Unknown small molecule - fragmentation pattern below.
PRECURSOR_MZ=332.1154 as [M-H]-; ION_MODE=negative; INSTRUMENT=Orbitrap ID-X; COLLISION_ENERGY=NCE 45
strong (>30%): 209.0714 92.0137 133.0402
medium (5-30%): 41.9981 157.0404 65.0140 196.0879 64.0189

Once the [M-H]- adduct is accounted for, M = 332.1154 + 1.0073 = 333.1227 Da.
Exam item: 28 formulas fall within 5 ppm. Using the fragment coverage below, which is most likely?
C18H15N5O2 +0.3 ppm, 100%
C15H16FN5O3 -3.1 ppm, 100%
C16H20N3O3P -4.7 ppm, 100%
Coverage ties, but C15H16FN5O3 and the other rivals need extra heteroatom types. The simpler C18H15N5O2 is right (+0.3 ppm; RDBE 14).
So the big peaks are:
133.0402 C7H5N2O-, loss of C11H9N3O
65.0140 C3HN2-, loss of C15H13N3O2
64.0189 C4H2N-, loss of C14H12N4O2
41.9981 CNO-, loss of C17H14N4O; cyanate
Cleaved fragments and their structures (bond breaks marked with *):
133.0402 *c1cc(-c2ccoc2)n[nH]1
So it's Cc1ccn(-c2cccc(NC(=O)c3cc(-c4ccoc4)n[nH]3)c2)n1, which fits C18H15N5O2.
